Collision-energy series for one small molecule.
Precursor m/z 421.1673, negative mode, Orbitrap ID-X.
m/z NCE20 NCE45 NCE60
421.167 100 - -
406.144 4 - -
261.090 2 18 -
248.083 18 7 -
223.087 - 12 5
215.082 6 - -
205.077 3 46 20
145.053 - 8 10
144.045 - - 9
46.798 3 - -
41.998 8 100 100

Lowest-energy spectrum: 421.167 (C26H21N4O2-) on top. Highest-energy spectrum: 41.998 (CNO-) on top.
- What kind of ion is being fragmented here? [M-H]-
- Top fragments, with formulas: 248.083 C15H10N3O-; 205.077 C14H9N2-; 41.998 CNO-
- Deduce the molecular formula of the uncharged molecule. C26H22N4O2
- Class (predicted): Quinolines and derivatives
- Inferred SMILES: C(=O)(NCCc1c[nH]c2ccc(OC)cc12)c1cc(-c2ccccn2)nc2ccccc12
- Substance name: N-[2-(5-METHOXY-1H-INDOL-3-YL)ETHYL]-2-(PYRIDIN-2-YL)QUINOLINE-4-CARBOXAMIDE
